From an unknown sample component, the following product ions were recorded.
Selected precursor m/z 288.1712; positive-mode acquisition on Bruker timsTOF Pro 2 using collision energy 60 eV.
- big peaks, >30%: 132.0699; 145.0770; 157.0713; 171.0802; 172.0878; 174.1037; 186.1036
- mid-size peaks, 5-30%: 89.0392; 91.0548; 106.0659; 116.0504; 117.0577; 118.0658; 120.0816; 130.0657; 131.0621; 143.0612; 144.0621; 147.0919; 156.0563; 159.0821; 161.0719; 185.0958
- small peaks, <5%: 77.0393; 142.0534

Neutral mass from [M+H]+: 288.1712 - 1.0073 = 287.1639 Da.
How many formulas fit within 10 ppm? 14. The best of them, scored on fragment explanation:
C7H23FN7O2P +1.5 ppm, 71%
C16H21N3O2 +1.9 ppm, 78%
C9H18FN9O +7.3 ppm, 74%
C16H21N3O2 explains the most fragment signal, so it is taken as the formula (+1.9 ppm, 8 rings plus double bonds).
Diagnostic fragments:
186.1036 C11H12N3+, loss of C5H10O2
174.1037 C10H12N3+, loss of C6H10O2
172.0878 C10H10N3+, loss of C6H12O2
145.0770 C9H9N2+, loss of C7H13NO2
143.0612 C9H7N2+, loss of C7H15NO2
Give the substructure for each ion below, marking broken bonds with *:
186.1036 *CN(C)c1ncnc2ccc(C)cc12
174.1037 *N(C)c1ncnc2ccc(C)cc12
172.0878 *N(C)c1ncnc2ccc(C)cc12
145.0770 *c1ncnc2ccc(C)cc12
All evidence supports C16H21N3O2 with the connectivity C1CC(O)(CN(C)c2ncnc3ccc(C)cc23)CCO1.
